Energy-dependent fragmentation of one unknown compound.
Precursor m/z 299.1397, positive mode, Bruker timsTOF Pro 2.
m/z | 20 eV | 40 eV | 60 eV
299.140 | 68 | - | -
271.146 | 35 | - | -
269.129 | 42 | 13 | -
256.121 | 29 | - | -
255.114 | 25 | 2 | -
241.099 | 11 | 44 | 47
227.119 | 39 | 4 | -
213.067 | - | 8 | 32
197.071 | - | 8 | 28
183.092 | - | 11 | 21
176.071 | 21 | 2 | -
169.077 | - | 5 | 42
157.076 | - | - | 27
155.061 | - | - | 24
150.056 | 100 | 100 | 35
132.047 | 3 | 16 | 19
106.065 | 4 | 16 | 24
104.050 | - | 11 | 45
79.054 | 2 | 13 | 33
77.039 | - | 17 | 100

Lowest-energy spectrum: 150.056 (C8H8NO2+) on top. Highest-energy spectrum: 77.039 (C6H5+) on top.
1. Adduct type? [M+H-H2O]+
2. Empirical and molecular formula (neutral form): C17H20N2O4
3. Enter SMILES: CCOc1ccc(NC(=O)c2noc3c2CCCC3)cc1CO
